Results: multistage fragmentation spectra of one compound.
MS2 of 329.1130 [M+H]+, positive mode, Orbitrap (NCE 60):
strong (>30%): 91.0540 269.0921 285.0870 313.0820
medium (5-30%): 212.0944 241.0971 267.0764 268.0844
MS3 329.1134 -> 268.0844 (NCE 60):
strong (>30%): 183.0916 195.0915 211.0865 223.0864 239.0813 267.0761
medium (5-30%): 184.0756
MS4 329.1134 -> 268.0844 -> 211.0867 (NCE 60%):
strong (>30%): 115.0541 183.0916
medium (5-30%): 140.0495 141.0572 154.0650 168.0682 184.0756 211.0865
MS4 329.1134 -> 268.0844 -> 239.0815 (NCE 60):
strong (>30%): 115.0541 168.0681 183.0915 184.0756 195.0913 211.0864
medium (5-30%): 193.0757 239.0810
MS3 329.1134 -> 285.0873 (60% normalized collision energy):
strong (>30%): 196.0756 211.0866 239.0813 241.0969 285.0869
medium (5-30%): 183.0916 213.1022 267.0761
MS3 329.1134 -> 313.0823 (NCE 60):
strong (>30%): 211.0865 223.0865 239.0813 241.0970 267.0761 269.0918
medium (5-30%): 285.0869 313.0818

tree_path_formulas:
C17H17N2O5+ -(C2H5O2)-> C15H12N2O3+ -(CHO)-> C14H11N2O2+
C17H17N2O5+ -(C2H4O)-> C15H13N2O4+
C17H17N2O5+ -(CH4)-> C16H13N2O5+
FORMULA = C17H16N2O5
CLASS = Organoheterocyclic compounds > Diazanaphthalenes > Naphthyridines
SMILES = COc1cc2nc(O)c3c(C)nc(C)c(C(=O)O)c3c2cc1OC
NAME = 8,9-dimethoxy-2,4-dimethyl-5-oxo-5,6-dihydrobenzo[c][2,7]naphthyridine-1-carboxylic acid
